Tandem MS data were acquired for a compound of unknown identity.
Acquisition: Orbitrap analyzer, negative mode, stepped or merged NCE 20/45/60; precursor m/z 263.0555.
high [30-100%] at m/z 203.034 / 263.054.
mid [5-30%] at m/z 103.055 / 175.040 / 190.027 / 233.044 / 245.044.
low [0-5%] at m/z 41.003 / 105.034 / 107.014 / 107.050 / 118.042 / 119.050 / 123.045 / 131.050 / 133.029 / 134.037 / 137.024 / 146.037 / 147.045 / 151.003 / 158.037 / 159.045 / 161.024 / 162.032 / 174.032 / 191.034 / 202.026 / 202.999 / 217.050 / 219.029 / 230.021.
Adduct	[M-H]-
Formula	C13H12O6
Groups	phenol; alcohol; benzene ring
Smiles	c12oc3cc(O)c(O)cc3c(=O)c1COC(C)(O)C2
Name	Penialidin F
Reported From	Penicillium simplicissimum, Penicillium janthinellum, Penicillium ianthinellum
